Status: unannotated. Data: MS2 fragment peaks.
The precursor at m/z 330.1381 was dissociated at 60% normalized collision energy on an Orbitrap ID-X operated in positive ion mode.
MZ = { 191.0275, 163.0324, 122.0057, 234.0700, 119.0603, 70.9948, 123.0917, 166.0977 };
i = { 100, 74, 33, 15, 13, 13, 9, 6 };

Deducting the [M+H]+ adduct from the precursor gives 330.1381 - 1.0073 = 329.1308 Da.
Against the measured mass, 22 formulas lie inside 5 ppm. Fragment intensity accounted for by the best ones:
C15H21ClFN3O2 +0.6 ppm, 83%
C16H19N5OS -0.6 ppm, 100%
C13H20FN5O2S -4.1 ppm, 100%
Rather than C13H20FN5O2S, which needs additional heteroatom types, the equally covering C16H19N5OS is selected (-0.6 ppm, RDBE 10).
Fragment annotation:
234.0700 C11H12N3OS+, loss of C5H8N2
191.0275 C9H7N2OS+, loss of C7H13N3
166.0977 C8H12N3O+, loss of C8H8N2S
163.0324 C8H7N2S+, loss of C8H13N3O
123.0917 C7H11N2+, loss of C9H9N3OS
119.0603 C7H7N2+, loss of C9H13N3OS
Each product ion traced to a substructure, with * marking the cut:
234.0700 *CCNC(=O)c1nc(-n2cccc2)sc1C
191.0275 *C(=O)c1nc(-n2cccc2)sc1C
166.0977 *C(=O)NCCn1nc(C)cc1C
163.0324 *c1nc(-n2cccc2)sc1C
The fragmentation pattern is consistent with Cc1cc(C)n(CCNC(=O)c2nc(-n3cccc3)sc2C)n1, formula C16H19N5OS.
Isomers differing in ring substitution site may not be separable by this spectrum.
